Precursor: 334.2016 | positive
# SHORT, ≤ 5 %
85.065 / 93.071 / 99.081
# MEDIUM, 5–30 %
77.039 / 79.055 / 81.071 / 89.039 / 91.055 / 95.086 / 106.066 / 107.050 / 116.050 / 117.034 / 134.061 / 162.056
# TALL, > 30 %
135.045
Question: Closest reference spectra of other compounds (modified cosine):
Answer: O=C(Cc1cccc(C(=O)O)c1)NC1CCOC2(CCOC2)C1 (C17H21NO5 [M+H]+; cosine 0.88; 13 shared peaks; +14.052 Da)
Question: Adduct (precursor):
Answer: [M+H]+
Question: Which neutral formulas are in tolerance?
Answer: C19H27NO4 (+0.9 ppm), C20H28FNS (+5.0 ppm), C12H24FN7O3 (+5.6 ppm), C19H28ClN3 (-8.6 ppm); 21 CHNOPSFCl formulas within 10 ppm
Question: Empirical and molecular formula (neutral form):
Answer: C19H27NO4
Question: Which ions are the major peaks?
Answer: 162.056 C9H8NO2+; 135.045 C8H7O2+; 116.050 C8H6N+; 107.050 C7H7O+; 91.055 C7H7+; 89.039 C7H5+; 81.071 C6H9+; 79.055 C6H7+
Question: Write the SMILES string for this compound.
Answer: CC(C)(C)C1OCCCC1CNC(=O)Cc1cccc(C(=O)O)c1
Question: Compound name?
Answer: 3-({[(2-tert-butyloxan-3-yl)methyl]carbamoyl}methyl)benzoic acid
Question: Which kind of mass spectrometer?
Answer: Bruker timsTOF Pro 2
Question: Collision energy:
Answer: 60 eV
Question: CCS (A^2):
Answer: 180.8
